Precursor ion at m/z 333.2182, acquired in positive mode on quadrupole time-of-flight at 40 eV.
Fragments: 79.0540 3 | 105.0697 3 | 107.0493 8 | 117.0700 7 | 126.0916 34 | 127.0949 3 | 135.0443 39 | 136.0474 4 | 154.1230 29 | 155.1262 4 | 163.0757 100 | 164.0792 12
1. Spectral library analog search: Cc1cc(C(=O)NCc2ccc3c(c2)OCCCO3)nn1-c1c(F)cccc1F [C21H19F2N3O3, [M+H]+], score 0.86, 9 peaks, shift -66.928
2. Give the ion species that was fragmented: [M+H]+
3. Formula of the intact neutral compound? C19H28N2O3
4. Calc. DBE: 7
5. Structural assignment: CCC(CCNCc1cccc2c1OCCCO2)N1CCCC1=O
6. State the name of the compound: 1-(1-{[(3,4-dihydro-2H-1,5-benzodioxepin-6-yl)methyl]amino}pentan-3-yl)pyrrolidin-2-one
